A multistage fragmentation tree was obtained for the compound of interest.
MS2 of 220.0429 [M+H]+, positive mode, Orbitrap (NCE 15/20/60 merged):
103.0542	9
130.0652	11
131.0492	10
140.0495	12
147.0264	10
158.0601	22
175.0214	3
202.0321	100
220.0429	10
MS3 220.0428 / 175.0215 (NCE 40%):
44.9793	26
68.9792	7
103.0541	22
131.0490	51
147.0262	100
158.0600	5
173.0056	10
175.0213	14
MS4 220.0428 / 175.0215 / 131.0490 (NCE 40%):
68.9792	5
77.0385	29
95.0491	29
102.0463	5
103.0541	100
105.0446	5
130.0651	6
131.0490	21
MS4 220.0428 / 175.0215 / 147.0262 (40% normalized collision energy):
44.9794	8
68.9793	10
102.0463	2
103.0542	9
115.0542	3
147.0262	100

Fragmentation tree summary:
C11H10NO2S+, minus CH3NO gives C10H7OS+, minus CS gives C9H7O+
C11H10NO2S+, minus CH3NO gives C10H7OS+, minus CO gives C9H7S+
Determine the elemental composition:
C11H9NO2S
Structure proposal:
O=C(O)c1ncsc1Cc1ccccc1
